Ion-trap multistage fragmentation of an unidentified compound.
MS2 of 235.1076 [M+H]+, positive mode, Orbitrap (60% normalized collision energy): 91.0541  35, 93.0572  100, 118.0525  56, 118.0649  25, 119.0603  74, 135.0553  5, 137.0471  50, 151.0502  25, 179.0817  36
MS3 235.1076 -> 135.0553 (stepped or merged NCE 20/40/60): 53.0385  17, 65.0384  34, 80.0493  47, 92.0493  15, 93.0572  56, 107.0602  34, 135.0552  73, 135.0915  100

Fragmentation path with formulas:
C12H15N2O3+ -(C5H8O2)-> C7H7N2O+
Question: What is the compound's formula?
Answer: C12H14N2O3
Question: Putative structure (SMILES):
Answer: CC1Nc2ccc(C(=O)O)cc2NC(=O)C1C
